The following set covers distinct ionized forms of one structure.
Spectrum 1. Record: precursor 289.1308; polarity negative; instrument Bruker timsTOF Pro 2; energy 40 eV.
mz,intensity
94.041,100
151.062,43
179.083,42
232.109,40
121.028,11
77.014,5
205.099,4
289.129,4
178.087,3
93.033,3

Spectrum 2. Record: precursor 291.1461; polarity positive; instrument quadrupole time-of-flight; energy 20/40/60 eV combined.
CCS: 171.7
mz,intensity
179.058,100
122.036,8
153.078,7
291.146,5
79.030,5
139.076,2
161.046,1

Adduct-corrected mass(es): 290.1381 from 289.1308 as [M-H]-, 290.1388 from 291.1461 as [M+H]+.
{"formula": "C14H18N4O3", "fragments": "from the [M-H]- precursor, 232.109 C12H14N3O2-; 151.062 C6H7N4O-; 121.028 C7H5O2-; 94.041 C4H4N3-; 77.014 C4HN2-", "smiles": "CNC(=O)c1ccc(NC(=O)C2CCOC2C2CC2)nn1"}
